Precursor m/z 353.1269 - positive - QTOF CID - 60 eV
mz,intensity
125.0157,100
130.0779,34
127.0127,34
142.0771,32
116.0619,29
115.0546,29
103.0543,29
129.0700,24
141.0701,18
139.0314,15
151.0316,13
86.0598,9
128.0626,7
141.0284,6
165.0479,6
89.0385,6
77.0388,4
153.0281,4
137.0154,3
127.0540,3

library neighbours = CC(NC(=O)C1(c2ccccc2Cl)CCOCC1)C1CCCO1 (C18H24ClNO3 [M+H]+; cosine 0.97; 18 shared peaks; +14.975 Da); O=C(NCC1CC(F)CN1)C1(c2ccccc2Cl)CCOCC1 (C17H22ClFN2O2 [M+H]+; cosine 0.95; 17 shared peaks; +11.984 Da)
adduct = [M+H]+
neutral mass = 352.1190
candidate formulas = C17H21ClN2O4 (+1.8 ppm), C12H21FN4O5S (-5.8 ppm), C14H21FO9 (+7.6 ppm); 90 CHNOPSFCl formulas within 10 ppm
formula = C17H21ClN2O4
fragments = 142.0771 C11H10+, 130.0779 C10H10+, 125.0157 C7H6Cl+
diagnostic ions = 125.0157 = chlorobenzyl
smiles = NC(=O)C1CN(C(=O)C2(c3ccccc3Cl)CCOCC2)CCO1
